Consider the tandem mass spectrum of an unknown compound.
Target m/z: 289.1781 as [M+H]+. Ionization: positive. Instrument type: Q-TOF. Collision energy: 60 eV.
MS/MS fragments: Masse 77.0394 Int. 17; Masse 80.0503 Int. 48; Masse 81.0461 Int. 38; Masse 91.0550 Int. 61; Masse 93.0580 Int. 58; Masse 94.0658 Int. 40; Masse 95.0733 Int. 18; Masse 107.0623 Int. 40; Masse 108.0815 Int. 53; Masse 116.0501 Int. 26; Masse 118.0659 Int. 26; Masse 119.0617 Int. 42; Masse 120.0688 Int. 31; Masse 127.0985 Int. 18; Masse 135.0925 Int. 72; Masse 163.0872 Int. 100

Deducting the [M+H]+ adduct from the precursor gives 289.1781 - 1.0073 = 288.1708 Da.
The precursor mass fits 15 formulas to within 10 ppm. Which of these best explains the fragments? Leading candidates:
C11H21FN6O2 -0.6 ppm, 78%
C12H25N4O2P -2.4 ppm, 72%
C14H20N6O +3.3 ppm, 94%
C11H24N6OS -8.4 ppm, 66%
Chosen: C14H20N6O. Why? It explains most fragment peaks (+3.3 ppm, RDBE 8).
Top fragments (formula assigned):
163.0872 C9H11N2O+, loss of C5H10N4
135.0925 C8H11N2+, loss of C6H10N4O
120.0688 C7H8N2+, loss of C7H13N4O
119.0617 C7H7N2+, loss of C7H14N4O
107.0623 C6H7N2+, loss of C8H14N4O
93.0580 C6H7N+, loss of C8H14N5O
81.0461 C4H5N2+, loss of C10H16N4O
Putative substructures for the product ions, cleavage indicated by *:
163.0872 *C(=O)c1n[nH]c2c1CCCCC2
135.0925 *c1n[nH]c2c1CCCCC2
Match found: C14H20N6O / CC(C)c1nnc(NC(=O)c2n[nH]c3c2CCCCC3)[nH]1
